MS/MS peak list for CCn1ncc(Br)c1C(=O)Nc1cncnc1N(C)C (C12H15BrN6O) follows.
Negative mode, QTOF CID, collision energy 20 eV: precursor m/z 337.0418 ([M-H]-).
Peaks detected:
**STRONG** 337.0421 [C12H14BrN6O-]; 172.9718 [C5H6BrN2-]; 144.9406 [C3H2BrN2-]
**MEDIUM** 145.9602
**WEAK** 78.9189 [Br-]
Collision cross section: 167.5
